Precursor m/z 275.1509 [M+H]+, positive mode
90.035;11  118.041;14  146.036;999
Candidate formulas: C14H18N4O2 (+2.4 ppm), C11H22ClF3N2 (+4.6 ppm), C9H18F4N4O (+7.1 ppm); 13 CHNOPSFCl formulas within 10 ppm. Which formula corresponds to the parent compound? C14H18N4O2. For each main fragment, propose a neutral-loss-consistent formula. 146.036 C7H4N3O+. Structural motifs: amide; methoxy; pyrazole. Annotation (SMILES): N(C(=O)c1cnn2ncccc12)C1CCCCC1OC. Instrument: Bruker timsTOF Pro 2. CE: 40 eV. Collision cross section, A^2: 162.9.
